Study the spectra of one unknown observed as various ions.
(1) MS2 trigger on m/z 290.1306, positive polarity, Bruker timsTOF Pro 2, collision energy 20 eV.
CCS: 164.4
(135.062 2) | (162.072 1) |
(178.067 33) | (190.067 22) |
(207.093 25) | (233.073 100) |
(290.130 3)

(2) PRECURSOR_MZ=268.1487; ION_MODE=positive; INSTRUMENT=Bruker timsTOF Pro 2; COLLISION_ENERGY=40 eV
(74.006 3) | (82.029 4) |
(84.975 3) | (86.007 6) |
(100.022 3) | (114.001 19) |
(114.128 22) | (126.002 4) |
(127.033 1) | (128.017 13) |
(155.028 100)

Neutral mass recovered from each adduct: 267.1414 from 290.1306 as [M+Na]+, 267.1414 from 268.1487 as [M+H]+.
Formula	C13H21N3OS
Fragments	from the [M+Na]+ precursor, 233.073 C10H14N2NaOS+, 207.093 C9H16N2NaS+
Smiles	CNc1snc(C)c1C(=O)N1CCCC(C)CC1
